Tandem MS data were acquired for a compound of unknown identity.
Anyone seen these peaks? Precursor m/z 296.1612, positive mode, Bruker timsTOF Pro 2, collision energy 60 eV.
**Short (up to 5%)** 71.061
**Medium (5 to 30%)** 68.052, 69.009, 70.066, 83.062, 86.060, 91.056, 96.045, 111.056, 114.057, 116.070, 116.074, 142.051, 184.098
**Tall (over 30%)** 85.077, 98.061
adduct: [M+H]+
formula: C14H21N3O4
smiles: CCCc1noc(CCCC(=O)N2CCC(C(=O)O)C2)n1
